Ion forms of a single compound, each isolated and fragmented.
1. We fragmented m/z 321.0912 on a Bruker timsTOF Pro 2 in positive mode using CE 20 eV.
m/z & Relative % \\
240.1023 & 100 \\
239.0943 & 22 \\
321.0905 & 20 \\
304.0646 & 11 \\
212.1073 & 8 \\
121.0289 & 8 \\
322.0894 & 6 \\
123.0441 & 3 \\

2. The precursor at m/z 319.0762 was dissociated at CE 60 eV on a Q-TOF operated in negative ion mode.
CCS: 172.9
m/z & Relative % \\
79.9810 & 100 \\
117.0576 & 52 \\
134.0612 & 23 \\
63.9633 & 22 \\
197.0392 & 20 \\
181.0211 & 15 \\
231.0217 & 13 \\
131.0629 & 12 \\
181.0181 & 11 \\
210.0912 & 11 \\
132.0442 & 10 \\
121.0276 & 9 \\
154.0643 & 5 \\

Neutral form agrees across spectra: 320.0839 from 321.0912 as [M+H]+, 320.0835 from 319.0762 as [M-H]-.
{"formula": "C15H16N2O4S", "fragments": "from the [M+H]+ precursor, 304.0646 C15H14NO4S+; 240.1023 C15H14NO2+; 239.0943 C15H13NO2+; 212.1073 C14H14NO+; 121.0289 C7H5O2+", "name": "1-(5-ethylfuran-2-carbonyl)-2,3-dihydro-1H-indole-6-sulfonamide", "smiles": "CCc1ccc(C(=O)N2CCc3ccc(S(N)(=O)=O)cc32)o1"}
